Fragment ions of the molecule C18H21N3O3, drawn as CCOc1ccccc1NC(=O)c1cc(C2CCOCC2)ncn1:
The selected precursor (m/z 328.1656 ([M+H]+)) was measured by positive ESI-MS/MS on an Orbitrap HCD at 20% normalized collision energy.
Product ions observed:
282.1234:36[C16H16N3O2+] 300.1340:2[C16H18N3O3+] 310.1547:23[C18H20N3O2+] 328.1649:100[C18H22N3O3+]
